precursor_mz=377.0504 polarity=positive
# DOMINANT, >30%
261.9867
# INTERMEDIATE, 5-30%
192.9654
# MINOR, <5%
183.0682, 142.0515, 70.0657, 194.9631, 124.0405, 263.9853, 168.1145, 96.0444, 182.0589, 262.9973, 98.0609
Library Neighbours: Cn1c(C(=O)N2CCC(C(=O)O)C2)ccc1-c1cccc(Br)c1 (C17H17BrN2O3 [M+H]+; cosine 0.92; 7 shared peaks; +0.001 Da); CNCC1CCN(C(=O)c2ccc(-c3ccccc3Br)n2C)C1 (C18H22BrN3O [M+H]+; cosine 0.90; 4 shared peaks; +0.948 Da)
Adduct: [M+H]+
Formula: C17H17BrN2O3
Diagnostic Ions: 70.0657 = pyrrolinium (proline/pyrrolidine immonium)
Smiles: Cn1c(C(=O)N2CCC(C(=O)O)C2)ccc1-c1ccc(Br)cc1
Name: 1-[5-(4-bromophenyl)-1-methyl-1H-pyrrole-2-carbonyl]pyrrolidine-3-carboxylic acid
Instrument: Bruker timsTOF Pro 2
Collision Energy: 40 eV
Ccs: 183.4
